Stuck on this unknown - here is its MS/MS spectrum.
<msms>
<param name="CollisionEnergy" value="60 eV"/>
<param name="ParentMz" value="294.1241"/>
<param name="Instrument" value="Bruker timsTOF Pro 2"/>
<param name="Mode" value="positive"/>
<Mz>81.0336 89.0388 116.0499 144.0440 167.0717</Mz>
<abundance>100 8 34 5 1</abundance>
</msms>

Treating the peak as [M+H]+ leaves a neutral of 294.1241 - 1.0073 = 293.1168 Da.
Mass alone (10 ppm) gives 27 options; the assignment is C17H15N3O2, error +1.4 ppm, RDBE 12.
Identify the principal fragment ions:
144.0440 C9H6NO+, loss of C8H10N2O
116.0499 C8H6N+, loss of C9H10N2O2
81.0336 C5H5O+, loss of C12H11N3O
Fragment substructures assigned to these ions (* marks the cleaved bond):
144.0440 *C(=O)c1ccc2cc[nH]c2c1
116.0499 *c1ccc2cc[nH]c2c1
81.0336 *Cc1ccco1
These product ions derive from N#CCCN(Cc1ccco1)C(=O)c1ccc2cc[nH]c2c1, molecular formula C17H15N3O2.
